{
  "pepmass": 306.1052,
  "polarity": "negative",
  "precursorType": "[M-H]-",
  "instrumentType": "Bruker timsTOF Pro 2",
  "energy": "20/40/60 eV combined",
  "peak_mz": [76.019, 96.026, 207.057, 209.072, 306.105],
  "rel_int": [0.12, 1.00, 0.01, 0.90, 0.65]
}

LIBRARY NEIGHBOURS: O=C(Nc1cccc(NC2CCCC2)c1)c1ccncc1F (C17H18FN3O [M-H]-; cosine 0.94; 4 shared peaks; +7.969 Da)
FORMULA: C18H14FN3O
GROUPS: amide; benzene ring; pyridine; aryl fluoride
NAME: 3-fluoro-N-{4-[(pyridin-4-yl)methyl]phenyl}pyridine-4-carboxamide
SMILES: O=C(Nc1ccc(Cc2ccncc2)cc1)c1ccncc1F
